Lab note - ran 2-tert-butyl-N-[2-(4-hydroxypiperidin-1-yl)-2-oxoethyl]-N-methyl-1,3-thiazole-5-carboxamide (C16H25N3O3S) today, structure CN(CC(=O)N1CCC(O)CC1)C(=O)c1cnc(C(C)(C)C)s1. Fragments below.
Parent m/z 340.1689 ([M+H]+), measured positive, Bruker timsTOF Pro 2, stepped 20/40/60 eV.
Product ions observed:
• 340.1693: 0.60
• 241.0825: 0.04
• 239.0853: 0.54
• 211.0903: 0.14
• 199.1081: 0.07
• 170.0451: 0.06
• 168.0484: 1.00
• 142.0686: 0.09
• 140.0531: 0.26
• 128.0706: 0.02
• 127.0457: 0.02
• 115.0505: 0.09
• 114.0918: 0.02
• 86.0055: 0.03
• 84.0806: 0.03
• 83.9901: 0.18
CCS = 187.7
